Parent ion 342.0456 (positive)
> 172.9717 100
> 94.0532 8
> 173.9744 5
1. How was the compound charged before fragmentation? [M+H]+
2. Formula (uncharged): C13H16BrN3O3
3. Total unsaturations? 7
4. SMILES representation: O=C(Nc1ccncc1Br)NC1CCC(C(=O)O)CC1
5. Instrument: Bruker timsTOF Pro 2
6. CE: 40 eV
7. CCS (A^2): 179.0
